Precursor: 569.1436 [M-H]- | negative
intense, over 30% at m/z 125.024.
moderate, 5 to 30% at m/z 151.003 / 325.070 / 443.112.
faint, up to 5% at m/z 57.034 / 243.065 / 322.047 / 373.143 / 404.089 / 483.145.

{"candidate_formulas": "C32H26O10 (-3.0 ppm), C14H33ClFN10O5PS2 (+3.8 ppm), C23H31ClN6O5S2 (+4.0 ppm); 391 CHNOPSFCl formulas within 5 ppm", "formula": "C32H26O10", "class": "Biflavonoids and polyflavonoids", "np_class": "Shikimates and Phenylpropanoids > Flavonoids > Flavanones", "smiles": "COc1ccc(C2Oc3cc(O)cc(O)c3C(=O)C2C2C(=O)c3c(O)cc(O)cc3OC2c2ccc(OC)cc2)cc1", "name": "(-)-CHAMAEJASMENIN B", "main_genus": "Stellera", "instrument": "Orbitrap ID-X", "collision_energy": "NCE 30"}
